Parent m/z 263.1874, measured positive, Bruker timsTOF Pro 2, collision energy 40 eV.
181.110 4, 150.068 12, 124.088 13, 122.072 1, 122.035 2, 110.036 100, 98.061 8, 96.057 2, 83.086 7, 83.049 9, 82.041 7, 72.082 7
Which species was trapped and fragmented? [M+H]+. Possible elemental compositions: C14H22N4O (+2.9 ppm), C14H30S2 (+4.7 ppm), C7H19FN10 (+8.8 ppm); 8 CHNOPSFCl formulas within 10 ppm. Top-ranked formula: C14H22N4O. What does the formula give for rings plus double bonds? 6. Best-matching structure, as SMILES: C=CCN(C)C(=O)Nc1ccnn1C1CCCCC1.
